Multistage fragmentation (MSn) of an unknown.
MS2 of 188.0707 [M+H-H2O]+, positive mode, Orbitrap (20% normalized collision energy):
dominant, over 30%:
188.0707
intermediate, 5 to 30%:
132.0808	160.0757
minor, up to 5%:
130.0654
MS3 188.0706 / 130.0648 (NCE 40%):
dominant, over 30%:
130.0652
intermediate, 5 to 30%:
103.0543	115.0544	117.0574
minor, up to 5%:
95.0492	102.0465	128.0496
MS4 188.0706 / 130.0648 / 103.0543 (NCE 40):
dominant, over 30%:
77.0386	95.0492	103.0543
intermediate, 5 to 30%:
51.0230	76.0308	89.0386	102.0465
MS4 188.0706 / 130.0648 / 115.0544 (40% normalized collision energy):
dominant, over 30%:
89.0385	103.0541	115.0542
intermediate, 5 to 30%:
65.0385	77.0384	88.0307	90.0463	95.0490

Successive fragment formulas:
C11H10NO2+, minus C2H2O2 gives C9H8N+, minus CHN gives C8H7+
C11H10NO2+, minus C2H2O2 gives C9H8N+, minus HN gives C9H7+
{"formula": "C11H11NO3", "smiles": "c1(CO)cn(CC(=O)O)c2ccccc12"}
